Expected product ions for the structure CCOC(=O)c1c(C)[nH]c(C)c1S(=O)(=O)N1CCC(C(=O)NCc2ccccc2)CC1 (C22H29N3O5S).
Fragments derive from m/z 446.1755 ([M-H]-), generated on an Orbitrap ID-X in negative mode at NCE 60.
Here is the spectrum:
mz 94.0656 abund 0.047; mz 121.0527 abund 0.064; mz 137.0476 abund 0.116; mz 157.0196 abund 0.048; mz 166.0866 abund 0.045; mz 181.0736 abund 1.000
mz 217.1338 abund 0.115; mz 267.0800 abund 0.061
